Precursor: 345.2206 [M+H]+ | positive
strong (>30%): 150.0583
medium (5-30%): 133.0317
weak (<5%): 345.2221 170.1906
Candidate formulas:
C17H32N2O3S (-0.1 ppm), C12H27F3N6O2 (-4.2 ppm), C10H29FN8O2S (+4.4 ppm); 12 CHNOPSFCl formulas within 5 ppm
What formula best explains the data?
C17H32N2O3S
Q: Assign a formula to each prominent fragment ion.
150.0583 C5H12NO2S+, 133.0317 C5H9O2S+
Q: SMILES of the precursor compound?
CCCCC1CCC(CNC(=O)NCC2CCS(=O)(=O)C2)CC1
MS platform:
Orbitrap ID-X
CE:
NCE 20
